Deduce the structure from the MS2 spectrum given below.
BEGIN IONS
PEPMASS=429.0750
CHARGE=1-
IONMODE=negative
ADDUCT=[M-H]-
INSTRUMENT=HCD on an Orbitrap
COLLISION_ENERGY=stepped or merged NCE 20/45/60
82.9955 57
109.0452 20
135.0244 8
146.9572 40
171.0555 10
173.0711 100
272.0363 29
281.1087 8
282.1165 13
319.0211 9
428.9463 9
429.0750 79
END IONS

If [M-H]- is correct, the neutral compound is 429.0750 + 1.0073 = 430.0823 Da.
The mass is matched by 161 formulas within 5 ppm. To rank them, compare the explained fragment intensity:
C21H19FN2O3S2 +0.4 ppm, 100%
C12H21F2N6O3PS2 +0.1 ppm, 97%
C13H21ClF2N6O2S2 -0.3 ppm, 97%
C15H18F4N2O6S +0.2 ppm, 86%
C14H24F5O3PS2 -0.4 ppm, 84%
We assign C21H19FN2O3S2, which fits the MS/MS peaks best (+0.4 ppm; RDBE = 13).
Fragment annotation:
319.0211 C14H11N2O3S2-, loss of C7H7F
173.0711 C10H9N2O-, loss of C11H9FO2S2
171.0555 C10H7N2O-, loss of C11H11FO2S2
146.9572 C4H3O2S2-, loss of C17H15FN2O
109.0452 C7H6F-, loss of C14H12N2O3S2
82.9955 C4H3S-, loss of C17H15FN2O3S
Proposed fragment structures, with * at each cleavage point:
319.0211 *C(=O)Nc1ccc2c(c1)N(S(=O)(=O)c1cccs1)CCC2
173.0711 *C(=O)Nc1ccc2c(c1)N(*)CCC2
171.0555 *C(=O)Nc1ccc2c(c1)N(*)CCC2
146.9572 *S(=O)(=O)c1cccs1
Solution: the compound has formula C21H19FN2O3S2 and SMILES c1(CC(=O)Nc2ccc3c(c2)N(S(=O)(=O)c2cccs2)CCC3)ccc(F)cc1.
